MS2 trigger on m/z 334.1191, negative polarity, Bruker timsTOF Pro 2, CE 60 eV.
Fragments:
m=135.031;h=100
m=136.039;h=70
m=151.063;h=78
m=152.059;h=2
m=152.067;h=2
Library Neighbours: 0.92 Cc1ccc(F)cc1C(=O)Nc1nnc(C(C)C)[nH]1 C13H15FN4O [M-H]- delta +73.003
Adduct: [M-H]-
Formula: C14H18ClN7O
Smiles: CC(C)c1nnc(NC(=O)c2nc(N3CCCC3)ncc2Cl)[nH]1
